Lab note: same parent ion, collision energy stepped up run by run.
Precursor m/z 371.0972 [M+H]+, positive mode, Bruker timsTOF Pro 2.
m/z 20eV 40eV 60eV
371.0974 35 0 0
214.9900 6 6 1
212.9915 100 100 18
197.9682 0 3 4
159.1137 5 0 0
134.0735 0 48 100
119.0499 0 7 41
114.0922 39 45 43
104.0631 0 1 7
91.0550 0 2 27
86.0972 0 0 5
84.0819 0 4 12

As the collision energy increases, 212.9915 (C9H10BrO+) gives way to 134.0735 (C9H10O+) as the dominant ion.
- Annotate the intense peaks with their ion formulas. 212.9915 C9H10BrO+; 134.0735 C9H10O+; 114.0922 C6H12NO+; 91.0550 C7H7+; 84.0819 C5H10N+
- Provide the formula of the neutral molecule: C16H23BrN2O3
- SMILES: CCN1CCOCC1C(=O)NC(C)c1ccc(OC)c(Br)c1
